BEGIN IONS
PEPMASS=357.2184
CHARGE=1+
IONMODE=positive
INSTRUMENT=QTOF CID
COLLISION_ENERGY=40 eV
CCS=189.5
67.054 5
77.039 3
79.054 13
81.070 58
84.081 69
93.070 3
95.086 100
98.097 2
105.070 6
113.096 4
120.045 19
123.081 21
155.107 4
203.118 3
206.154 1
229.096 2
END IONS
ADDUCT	[M+H]+
NEUTRAL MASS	356.2100
FORMULA	C21H28N2O3
SMILES	COC1CCCC(CC(=O)N2CCCCC2c2nc3ccccc3o2)C1
